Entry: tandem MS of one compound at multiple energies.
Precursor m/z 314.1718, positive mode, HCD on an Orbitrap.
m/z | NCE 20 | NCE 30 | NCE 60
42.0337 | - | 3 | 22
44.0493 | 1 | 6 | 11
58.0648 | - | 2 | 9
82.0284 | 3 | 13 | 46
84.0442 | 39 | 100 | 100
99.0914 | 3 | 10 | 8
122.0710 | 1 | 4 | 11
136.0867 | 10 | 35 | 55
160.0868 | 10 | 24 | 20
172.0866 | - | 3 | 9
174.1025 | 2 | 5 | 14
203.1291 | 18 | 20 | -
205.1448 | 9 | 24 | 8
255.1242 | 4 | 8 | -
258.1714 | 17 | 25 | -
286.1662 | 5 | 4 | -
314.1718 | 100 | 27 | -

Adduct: [M+H]+. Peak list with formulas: 205.1448 C11H17N4+, 203.1291 C11H15N4+, 174.1025 C10H12N3+, 160.0868 C9H10N3+, 136.0867 C7H10N3+, 122.0710 C6H8N3+, 44.0493 C2H6N+, 42.0337 C2H4N+. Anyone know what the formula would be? C15H19N7O. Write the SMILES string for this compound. Cc1ccnc(N2CC3CN(C(=O)c4cn(C)nn4)CC3C2)n1.
